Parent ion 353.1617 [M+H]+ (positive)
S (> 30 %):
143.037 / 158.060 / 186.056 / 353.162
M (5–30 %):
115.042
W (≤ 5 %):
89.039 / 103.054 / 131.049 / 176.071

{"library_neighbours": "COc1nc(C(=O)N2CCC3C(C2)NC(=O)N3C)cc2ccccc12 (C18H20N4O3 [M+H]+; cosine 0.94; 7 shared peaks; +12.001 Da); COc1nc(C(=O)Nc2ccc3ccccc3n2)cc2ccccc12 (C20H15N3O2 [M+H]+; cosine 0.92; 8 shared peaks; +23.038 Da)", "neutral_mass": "352.1535", "formula": "C19H20N4O3", "smiles": "COc1nc(C(=O)N2CCC(c3nc(C)no3)CC2)cc2ccccc12", "name": "1-methoxy-3-[4-(3-methyl-1,2,4-oxadiazol-5-yl)piperidine-1-carbonyl]isoquinoline", "instrument": "Bruker timsTOF Pro 2", "collision_energy": "20/40/60 eV combined", "ccs": "183.1"}
